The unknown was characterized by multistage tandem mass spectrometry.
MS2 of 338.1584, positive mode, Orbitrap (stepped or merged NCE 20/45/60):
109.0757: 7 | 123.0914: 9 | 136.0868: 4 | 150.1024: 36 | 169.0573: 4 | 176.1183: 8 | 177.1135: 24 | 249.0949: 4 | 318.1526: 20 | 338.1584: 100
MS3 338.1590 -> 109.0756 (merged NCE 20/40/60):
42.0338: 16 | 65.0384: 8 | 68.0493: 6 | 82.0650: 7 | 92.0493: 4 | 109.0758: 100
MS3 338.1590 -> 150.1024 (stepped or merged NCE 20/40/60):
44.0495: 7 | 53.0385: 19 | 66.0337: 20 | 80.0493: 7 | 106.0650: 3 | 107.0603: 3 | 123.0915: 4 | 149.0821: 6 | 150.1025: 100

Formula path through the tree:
C16H19F3N5+ -(C10H10F3N3)-> C6H9N2+
C16H19F3N5+ -(C8H7F3N2)-> C8H12N3+
Question: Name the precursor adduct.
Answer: [M+H]+
Question: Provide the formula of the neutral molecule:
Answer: C16H18F3N5
Question: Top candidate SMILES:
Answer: Cc1ncnc(N2CCN(c3ccc(C(F)(F)F)nc3)CC2)c1C
